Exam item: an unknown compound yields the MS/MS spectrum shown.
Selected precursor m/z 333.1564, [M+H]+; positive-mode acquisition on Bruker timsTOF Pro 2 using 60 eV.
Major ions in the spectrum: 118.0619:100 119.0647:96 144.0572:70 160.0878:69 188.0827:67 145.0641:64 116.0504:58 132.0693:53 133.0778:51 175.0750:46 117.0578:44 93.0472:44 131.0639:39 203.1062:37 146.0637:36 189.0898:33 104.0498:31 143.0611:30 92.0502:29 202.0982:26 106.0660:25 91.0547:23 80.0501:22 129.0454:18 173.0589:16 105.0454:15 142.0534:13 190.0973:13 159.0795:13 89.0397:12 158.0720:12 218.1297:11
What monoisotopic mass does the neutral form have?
332.1485
Proposed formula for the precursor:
C16H21N4O4+
Any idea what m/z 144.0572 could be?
C8H6N3+
Neutral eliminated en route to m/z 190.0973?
C6H9NO3
Formula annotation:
C16H20N4O4
Degree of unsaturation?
9
Inferred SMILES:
CCC(C(=O)O)N(C)C(=O)c1cc(C2CC2)nc2c1c(=O)[nH]n2C
